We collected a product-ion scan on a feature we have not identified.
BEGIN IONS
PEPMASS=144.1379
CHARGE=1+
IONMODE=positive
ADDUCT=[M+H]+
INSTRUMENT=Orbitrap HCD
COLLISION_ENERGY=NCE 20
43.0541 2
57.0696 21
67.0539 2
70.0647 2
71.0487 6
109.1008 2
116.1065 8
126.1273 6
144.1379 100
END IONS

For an [M+H]+ ion, the uncharged species has mass 144.1379 - 1.0073 = 143.1306 Da.
Only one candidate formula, C8H17NO, falls inside +/-5 ppm (-2.7 ppm; RDBE 1).
My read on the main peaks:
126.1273 C8H16N+, loss of water (H2O)
116.1065 C6H14NO+, loss of ethylene (C2H4)
71.0487 C4H7O+, loss of C4H11N
57.0696 C4H9+, loss of C4H9NO; butyl cation
To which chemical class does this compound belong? Carboximidic acids and derivatives / Carboximidic acids
This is Valpromide (C8H17NO): CCCC(CCC)C(N)=O
